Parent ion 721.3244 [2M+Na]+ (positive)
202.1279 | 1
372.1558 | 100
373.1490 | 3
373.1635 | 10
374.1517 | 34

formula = C17H24ClN5O
precursor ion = C34H48Cl2N10NaO2+
instrument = Bruker timsTOF Pro 2
collision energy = 40 eV
ccs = 257.2
